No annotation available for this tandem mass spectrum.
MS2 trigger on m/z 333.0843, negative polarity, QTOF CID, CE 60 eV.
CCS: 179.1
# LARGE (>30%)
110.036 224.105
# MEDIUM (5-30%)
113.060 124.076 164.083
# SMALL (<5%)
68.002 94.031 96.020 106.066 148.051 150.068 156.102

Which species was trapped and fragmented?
[M-H]-
What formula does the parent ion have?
C12H15F2N4O3S-
What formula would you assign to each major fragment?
156.102 C8H14NO2-; 124.076 C7H10NO-; 113.060 C6H9O2-
Annotate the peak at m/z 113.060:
C6H9O2-
Deduce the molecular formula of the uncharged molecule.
C12H16F2N4O3S
Canonical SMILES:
COC(=O)C1(C)CN(C(=O)Nc2nnc(C(F)F)s2)CC1C
